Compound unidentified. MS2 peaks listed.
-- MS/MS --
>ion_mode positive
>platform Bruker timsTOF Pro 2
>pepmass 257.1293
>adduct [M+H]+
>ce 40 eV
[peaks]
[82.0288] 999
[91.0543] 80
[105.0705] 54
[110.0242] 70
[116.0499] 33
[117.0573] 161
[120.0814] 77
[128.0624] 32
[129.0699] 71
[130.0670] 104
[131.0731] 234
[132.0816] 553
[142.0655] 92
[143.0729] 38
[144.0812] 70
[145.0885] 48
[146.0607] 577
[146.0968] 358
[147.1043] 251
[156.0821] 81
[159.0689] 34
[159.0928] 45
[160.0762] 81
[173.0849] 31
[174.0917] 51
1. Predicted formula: C15H16N2O2
2. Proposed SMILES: Cc1cc(C(=O)N2CCCc3cc(C)ccc32)on1
